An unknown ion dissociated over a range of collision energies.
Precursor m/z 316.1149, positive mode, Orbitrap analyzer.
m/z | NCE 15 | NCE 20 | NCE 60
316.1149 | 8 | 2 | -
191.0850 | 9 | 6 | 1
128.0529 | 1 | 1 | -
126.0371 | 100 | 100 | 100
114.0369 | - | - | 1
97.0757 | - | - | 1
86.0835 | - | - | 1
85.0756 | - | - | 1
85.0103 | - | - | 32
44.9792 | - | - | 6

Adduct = [M+H]+
Formula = C13H21N3O2S2
Smiles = Cc1nc(C)c(CN2CCN(S(=O)(=O)C3CC3)CC2)s1
